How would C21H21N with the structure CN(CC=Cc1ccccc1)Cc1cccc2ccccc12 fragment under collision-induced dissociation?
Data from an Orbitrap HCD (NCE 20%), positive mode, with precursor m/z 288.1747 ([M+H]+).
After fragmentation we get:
- + <5%: 170.0961 [C12H12N+], 288.1745 [C21H22N+]
- +++ >30%: 117.0694 [C9H9+], 141.0694 [C11H9+]
